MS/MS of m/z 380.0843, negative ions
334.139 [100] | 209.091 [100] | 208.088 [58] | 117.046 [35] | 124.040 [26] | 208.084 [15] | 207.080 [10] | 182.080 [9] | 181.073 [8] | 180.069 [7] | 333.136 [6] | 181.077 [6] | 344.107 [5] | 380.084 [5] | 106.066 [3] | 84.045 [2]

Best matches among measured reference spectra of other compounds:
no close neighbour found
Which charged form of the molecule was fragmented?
[M+Cl]-
Q: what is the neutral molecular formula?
C17H19N3O3S
Calculate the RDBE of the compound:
10
Which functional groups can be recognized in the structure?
amide, aniline nitrogen, sulfonamide, benzene ring, pyridine
What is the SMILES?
Cc1ccc(CC(=O)Nc2cccc(N3CCCS3(=O)=O)c2)cn1
MS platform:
Orbitrap ID-X, MSn scans merged into one pseudo-MS2
Which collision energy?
NCE 15/20/40/60 merged
